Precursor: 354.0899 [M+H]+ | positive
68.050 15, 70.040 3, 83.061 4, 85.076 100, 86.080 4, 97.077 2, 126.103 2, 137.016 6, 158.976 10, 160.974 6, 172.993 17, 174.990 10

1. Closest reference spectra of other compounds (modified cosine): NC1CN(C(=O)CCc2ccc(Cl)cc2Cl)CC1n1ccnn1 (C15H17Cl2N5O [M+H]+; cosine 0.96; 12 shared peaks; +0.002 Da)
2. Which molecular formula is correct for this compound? C15H17Cl2N5O
3. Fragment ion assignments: 172.993 C8H7Cl2+; 158.976 C7H5Cl2+; 137.016 C8H6Cl+; 85.076 C4H9N2+; 83.061 C4H7N2+; 68.050 C4H6N+
4. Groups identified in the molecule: amide, primary amine, benzene ring, pyrrolidine, aryl chloride
5. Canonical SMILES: NC1CN(C(=O)CCc2ccc(Cl)c(Cl)c2)CC1n1ccnn1
6. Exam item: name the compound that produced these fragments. 1-[(3R,4S)-3-amino-4-(1H-1,2,3-triazol-1-yl)pyrrolidin-1-yl]-3-(3,4-dichlorophenyl)propan-1-one
7. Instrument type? Bruker timsTOF Pro 2
8. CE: 40 eV
9. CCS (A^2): 171.3
